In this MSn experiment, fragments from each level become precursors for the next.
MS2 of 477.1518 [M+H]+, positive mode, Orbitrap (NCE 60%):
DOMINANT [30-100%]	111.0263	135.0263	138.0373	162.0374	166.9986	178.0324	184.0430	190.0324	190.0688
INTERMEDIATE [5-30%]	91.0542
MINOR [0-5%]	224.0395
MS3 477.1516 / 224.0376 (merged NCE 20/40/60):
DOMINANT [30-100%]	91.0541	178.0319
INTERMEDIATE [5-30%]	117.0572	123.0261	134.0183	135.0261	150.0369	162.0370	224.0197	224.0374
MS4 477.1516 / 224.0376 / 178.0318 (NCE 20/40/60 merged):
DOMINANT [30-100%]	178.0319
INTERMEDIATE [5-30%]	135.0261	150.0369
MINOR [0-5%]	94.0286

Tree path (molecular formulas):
C23H29N2O5S2+, minus C13H19NO2S gives C10H10NO3S+, minus CH2O2 gives C9H8NOS+
formula: C23H28N2O5S2
smiles: CCOC(=O)C(CCc1ccccc1)NC1CSC(c2cccs2)CN(CC(=O)O)C1=O
name: Temocapril
